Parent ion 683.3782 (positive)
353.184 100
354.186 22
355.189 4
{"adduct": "[2M+Na]+", "formula": "C19H26N2O3", "instrument": "Bruker timsTOF Pro 2", "collision_energy": "20 eV", "ccs": "254.2"}
